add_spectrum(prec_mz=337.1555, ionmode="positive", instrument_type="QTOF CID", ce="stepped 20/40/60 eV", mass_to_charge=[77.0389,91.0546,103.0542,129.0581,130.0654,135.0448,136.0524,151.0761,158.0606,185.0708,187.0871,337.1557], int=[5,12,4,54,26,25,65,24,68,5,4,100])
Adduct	[M+H]+
Formula	C20H20N2O3
Smiles	COc1cccc(CN(C)C(=O)c2cccc3ncccc23)c1OC
